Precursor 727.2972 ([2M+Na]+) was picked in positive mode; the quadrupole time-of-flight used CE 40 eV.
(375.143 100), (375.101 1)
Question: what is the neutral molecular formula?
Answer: C19H20N4O3
